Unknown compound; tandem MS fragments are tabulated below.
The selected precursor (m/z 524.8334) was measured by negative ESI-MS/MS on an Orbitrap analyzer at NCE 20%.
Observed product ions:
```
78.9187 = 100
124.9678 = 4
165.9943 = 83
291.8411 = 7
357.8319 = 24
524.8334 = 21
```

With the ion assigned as [M-H]-, the free molecule has mass 524.8334 + 1.0073 = 525.8407.
Elemental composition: C13H6Br2F6N2O2S, -2.7 ppm, RDBE 8.
My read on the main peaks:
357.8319 C8HBr2F3NO2-, loss of C5H4F3NS
291.8411 C7HBr2FNO-, loss of C6H4F5NOS
165.9943 C5H3F3NS-, loss of C8H2Br2F3NO2
78.9187 Br-, loss of C13H5BrF6N2O2S; bromide
Cleaved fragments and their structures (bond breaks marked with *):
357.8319 *C(=O)Nc1c(Br)cc(OC(F)(F)F)cc1Br
165.9943 *c1sc(C)nc1C(F)(F)F
The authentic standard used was Thifluzamide, C13H6Br2F6N2O2S, SMILES c1c(OC(F)(F)F)cc(Br)c(NC(=O)c2sc(C)nc2C(F)(F)F)c1Br.
